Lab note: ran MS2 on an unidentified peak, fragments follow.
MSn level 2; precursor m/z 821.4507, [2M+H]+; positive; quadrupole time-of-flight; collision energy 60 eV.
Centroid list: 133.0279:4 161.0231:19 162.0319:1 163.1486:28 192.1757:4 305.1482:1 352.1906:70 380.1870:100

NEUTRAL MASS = 410.2206
PRECURSOR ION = C48H61N4O8+
FORMULA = C24H30N2O4
GROUPS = lactone, amide, benzene ring
SMILES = CNC(=O)CN(CC12CC3CC(CC(C)(C3)C1)C2)C(=O)c1cccc2c1OC(=O)C2
